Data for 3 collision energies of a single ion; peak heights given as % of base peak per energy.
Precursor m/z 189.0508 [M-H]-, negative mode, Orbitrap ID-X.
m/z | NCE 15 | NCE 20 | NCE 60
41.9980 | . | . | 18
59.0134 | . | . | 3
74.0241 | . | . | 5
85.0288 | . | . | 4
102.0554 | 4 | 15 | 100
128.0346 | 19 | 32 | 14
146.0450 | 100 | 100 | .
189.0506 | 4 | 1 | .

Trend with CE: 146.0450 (C5H8NO4-) dominant early, 102.0554 (C4H8NO2-) dominant late.
fragments: 146.0450 C5H8NO4-; 128.0346 C5H6NO3-; 102.0554 C4H8NO2-; 41.9980 CNO-
formula: C6H10N2O5
class: Carboxylic acids and derivatives / Amino acids, peptides, and analogues
name: Carglumic acid
smiles: NC(=O)NC(CCC(=O)O)C(=O)O
